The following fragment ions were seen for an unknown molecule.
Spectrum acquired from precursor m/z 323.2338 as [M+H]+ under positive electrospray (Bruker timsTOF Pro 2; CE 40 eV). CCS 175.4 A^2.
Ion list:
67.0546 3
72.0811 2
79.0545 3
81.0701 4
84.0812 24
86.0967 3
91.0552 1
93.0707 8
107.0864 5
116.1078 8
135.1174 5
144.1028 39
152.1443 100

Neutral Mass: 322.2256
Formula: C18H30N2O3
Groups: amide; methoxy; piperidine
Smiles: O=C(COC)NC(C(=O)N1CCCC2(CC=CCC2)C1)C(C)C
Name: N-[(2S)-1-{2-azaspiro[5.5]undec-8-en-2-yl}-3-methyl-1-oxobutan-2-yl]-2-methoxyacetamide
